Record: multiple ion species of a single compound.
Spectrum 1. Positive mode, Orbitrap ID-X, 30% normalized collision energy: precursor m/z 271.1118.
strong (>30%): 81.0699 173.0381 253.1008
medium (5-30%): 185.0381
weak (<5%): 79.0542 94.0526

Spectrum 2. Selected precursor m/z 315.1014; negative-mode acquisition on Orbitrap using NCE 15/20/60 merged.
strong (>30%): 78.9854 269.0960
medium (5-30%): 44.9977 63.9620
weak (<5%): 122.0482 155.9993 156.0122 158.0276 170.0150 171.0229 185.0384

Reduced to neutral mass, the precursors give 270.1045 from 271.1118 as [M+H]+, 270.1032 from 315.1014 as [M+HCOO]-.
formula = C12H18N2O3S
fragments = from the [M+H]+ precursor, 253.1008 C12H17N2O2S+; 185.0381 C7H9N2O2S+; 173.0381 C6H9N2O2S+; 81.0699 C6H9+; 79.0542 C6H7+
smiles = CS(=O)(=O)c1ccc(NCC2(O)CCCC2)nc1
